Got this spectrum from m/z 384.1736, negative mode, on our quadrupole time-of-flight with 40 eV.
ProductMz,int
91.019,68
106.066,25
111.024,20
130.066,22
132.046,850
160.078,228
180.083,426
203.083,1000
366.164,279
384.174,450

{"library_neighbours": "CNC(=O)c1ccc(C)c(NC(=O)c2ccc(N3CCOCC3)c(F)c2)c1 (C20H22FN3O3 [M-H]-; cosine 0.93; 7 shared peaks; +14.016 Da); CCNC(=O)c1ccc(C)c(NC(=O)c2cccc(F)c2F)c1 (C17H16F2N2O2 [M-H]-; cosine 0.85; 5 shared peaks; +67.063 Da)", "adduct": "[M-H]-", "candidate_formulas": "C21H24FN3O3 (+1.8 ppm), C14H21F2N9O2 (+5.8 ppm), C17H20FN9O (+8.8 ppm), C10H28N9O3PS (+9.2 ppm); 75 CHNOPSFCl formulas within 10 ppm", "formula": "C21H24FN3O3", "groups": "amide, aniline nitrogen, benzene ring, morpholine, aryl fluoride", "smiles": "CCNC(=O)c1ccc(C)c(NC(=O)c2cc(F)cc(N3CCOCC3)c2)c1"}
